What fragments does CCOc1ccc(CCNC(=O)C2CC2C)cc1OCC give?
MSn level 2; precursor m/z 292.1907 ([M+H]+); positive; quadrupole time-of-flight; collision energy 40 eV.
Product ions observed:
mass;Abundance;Ion
193.123;9;C12H17O2+
165.091;51;C10H13O2+
137.060;100;C8H9O2+
136.053;3;C8H8O2+
119.050;34;C8H7O+
109.066;5;C7H9O+
91.055;34;C7H7+
83.050;21;C5H7O+
